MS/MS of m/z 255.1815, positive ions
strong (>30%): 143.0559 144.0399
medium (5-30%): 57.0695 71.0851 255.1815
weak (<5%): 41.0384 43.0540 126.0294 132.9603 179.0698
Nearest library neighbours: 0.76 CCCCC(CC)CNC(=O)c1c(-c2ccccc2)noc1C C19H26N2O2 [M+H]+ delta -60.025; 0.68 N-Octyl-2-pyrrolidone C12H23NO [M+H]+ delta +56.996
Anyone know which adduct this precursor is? [M+H]+
Which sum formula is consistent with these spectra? C12H22N4O2
Peak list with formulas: 143.0559 C4H7N4O2+; 71.0851 C5H11+; 57.0695 C4H9+
Proposed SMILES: CCCCC(CC)CNC(=O)c1nn(C)c(=O)[nH]1
Which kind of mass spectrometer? Orbitrap ID-X
Energy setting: NCE 30
